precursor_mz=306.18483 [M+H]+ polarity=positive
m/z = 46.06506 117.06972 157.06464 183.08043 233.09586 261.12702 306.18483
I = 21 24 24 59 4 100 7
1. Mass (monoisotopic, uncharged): 305.1780
2. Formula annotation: C21H23NO
3. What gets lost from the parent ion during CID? C2H7N (dimethylamine or ethylamine) to 261.12702
4. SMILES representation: c12ccccc1cccc2OCCC(c1ccccc1)N(C)C
5. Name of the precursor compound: Dapoxetine
6. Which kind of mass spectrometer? Orbitrap ID-X
7. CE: NCE 20%
